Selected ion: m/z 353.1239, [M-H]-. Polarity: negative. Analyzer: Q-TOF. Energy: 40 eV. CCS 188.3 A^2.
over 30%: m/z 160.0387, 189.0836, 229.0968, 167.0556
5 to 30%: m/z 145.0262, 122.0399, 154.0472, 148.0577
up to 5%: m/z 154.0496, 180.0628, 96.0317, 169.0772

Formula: C16H17F3N4O2
Name: N-(5-methyl-1,2-oxazol-3-yl)-4-[4-(trifluoromethyl)phenyl]piperazine-1-carboxamide
Smiles: Cc1cc(NC(=O)N2CCN(c3ccc(C(F)(F)F)cc3)CC2)no1
